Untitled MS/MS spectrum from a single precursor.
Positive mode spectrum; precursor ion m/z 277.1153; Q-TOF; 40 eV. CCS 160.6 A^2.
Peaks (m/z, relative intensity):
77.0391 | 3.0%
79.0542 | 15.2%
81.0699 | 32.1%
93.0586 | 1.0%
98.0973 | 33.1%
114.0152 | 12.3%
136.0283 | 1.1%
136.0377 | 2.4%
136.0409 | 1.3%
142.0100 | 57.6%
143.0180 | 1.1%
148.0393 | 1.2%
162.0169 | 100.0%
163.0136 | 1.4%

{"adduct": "[M+H]+", "formula": "C12H15F3N2O2", "smiles": "C(F)(F)(F)c1ccc(C(=O)NCC2CCCC2O)[nH]1"}
